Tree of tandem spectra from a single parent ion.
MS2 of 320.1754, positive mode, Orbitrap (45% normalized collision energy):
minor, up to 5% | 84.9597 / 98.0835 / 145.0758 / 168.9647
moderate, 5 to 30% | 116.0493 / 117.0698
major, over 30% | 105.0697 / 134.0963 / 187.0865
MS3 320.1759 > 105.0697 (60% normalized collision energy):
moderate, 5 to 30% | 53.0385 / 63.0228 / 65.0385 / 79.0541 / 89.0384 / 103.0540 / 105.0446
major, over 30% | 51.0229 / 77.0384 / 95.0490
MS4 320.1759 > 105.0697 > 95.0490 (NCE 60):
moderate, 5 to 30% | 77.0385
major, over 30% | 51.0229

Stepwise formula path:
C20H22N3O+ -(C12H13N3O)-> C8H9+
1. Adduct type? [M+H]+
2. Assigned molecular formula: C20H21N3O
3. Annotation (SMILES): Cn1c(C2CC(=O)N(CCc3ccccc3)C2)nc2ccccc21
